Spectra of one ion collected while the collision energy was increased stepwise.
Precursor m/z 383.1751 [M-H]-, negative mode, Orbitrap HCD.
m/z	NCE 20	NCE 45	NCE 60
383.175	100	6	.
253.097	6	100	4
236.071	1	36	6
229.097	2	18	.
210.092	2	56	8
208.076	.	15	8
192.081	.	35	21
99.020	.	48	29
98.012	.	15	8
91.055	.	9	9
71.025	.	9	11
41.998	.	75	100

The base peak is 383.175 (C25H23N2O2-) when the collision energy is low and 41.998 (CNO-) when it is high.
1. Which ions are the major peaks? 253.097 C15H13N2O2-, 236.071 C15H10NO2-, 229.097 C13H13N2O2-, 210.092 C14H12NO-, 208.076 C14H10NO-, 192.081 C14H10N-, 99.020 C3H3N2O2-, 98.012 C3H2N2O2-
2. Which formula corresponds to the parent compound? C25H24N2O2
3. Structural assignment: O=C(CNC(=O)c1ccc(-c2ccccc2)cc1)NC1CCCc2ccccc21
